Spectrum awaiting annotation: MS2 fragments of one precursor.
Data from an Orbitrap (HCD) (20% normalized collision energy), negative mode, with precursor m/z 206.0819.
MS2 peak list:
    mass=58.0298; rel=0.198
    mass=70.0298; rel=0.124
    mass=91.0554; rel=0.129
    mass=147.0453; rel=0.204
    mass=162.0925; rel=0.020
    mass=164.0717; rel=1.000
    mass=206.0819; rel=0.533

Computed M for [M-H]-: 206.0819 + 1.0073 = 207.0892
Neutral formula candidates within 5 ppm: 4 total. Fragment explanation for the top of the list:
C9H15F2NS -0.7 ppm, 8%
C11H13NO3 -1.8 ppm, 100%
C6H14ClN5O +2.4 ppm, 91%
C5H14N5O2P +3.2 ppm, 99%
Tie-break: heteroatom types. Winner C11H13NO3 (-1.8 ppm, RDBE 6); runner-up C5H14N5O2P needs more element kinds.
Peak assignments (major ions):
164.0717 C9H10NO2-, loss of ketene (C2H2O)
147.0453 C9H7O2-, loss of C2H5NO
91.0554 C7H7-, loss of C4H5NO3
70.0298 C3H4NO-, loss of C8H8O2
58.0298 C2H4NO-, loss of C9H8O2
Cleaved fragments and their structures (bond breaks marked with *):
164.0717 *NC(Cc1ccccc1)C(=O)O
147.0453 *C(Cc1ccccc1)C(=O)O
91.0554 *Cc1ccccc1
70.0298 *C(*)NC(C)=O
The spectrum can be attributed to N-Acetyl-DL-phenylalanine, C11H13NO3, C(Cc1ccccc1)(NC(C)=O)C(=O)O.
How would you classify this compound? Amino acids, peptides, and analogues
